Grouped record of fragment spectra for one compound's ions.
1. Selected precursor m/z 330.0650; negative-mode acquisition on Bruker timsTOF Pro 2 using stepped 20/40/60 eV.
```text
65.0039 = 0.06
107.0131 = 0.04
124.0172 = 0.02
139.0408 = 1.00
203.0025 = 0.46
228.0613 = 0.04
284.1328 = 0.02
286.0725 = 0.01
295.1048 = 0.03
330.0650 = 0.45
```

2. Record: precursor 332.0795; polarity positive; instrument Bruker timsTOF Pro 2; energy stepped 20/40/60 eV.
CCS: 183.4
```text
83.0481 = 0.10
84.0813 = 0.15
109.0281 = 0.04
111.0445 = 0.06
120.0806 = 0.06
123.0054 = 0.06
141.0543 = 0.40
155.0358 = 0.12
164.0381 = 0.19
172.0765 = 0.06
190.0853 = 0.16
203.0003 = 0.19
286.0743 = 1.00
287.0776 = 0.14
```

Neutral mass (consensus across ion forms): 331.0723 from 330.0650 as [M-H]-, 331.0722 from 332.0795 as [M+H]+
1. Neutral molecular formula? C13H17NO7S
2. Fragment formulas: from the [M+H]+ precursor, 286.0743 C12H16NO5S+, 203.0003 C7H7O5S+, 164.0381 C5H10NO3S+, 141.0543 C7H9O3+, 84.0813 C5H10N+
3. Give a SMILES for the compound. COC(=O)c1cc(S(=O)(=O)N2CCCCC2C(=O)O)oc1C
